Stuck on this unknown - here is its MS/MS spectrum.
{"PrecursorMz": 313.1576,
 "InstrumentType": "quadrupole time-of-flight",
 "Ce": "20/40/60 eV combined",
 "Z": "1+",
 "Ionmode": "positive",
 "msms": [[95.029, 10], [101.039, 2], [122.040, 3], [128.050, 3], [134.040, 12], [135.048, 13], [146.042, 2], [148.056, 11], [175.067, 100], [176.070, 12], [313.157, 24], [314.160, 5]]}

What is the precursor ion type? [M+H]+
What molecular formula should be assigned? C16H17FN6
What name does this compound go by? N-{[1-(3-fluorophenyl)-1H-pyrazol-3-yl]methyl}-5H,6H,7H,8H-[1,2,4]triazolo[1,5-a]pyridin-6-amine
Molecular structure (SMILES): Fc1cccc(-n2ccc(CNC3CCc4ncnn4C3)n2)c1
